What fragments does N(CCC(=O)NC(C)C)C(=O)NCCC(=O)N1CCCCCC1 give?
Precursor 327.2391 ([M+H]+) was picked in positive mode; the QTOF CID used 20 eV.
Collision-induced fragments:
mass  Intensity  annotation
131.118  1.000  C6H15N2O+
171.150  0.758  C9H19N2O+
197.129  0.470  C10H17N2O2+
327.240  0.320  C16H31N4O3+
228.135  0.147  C10H18N3O3+
268.166  0.128  C13H22N3O3+
154.123  0.058  C9H16NO+
157.098  0.057  C7H13N2O2+
169.061  0.049  C7H9N2O3+
114.092  0.025  C6H12NO+
100.112  0.022  C6H14N+
Collision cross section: 185.4
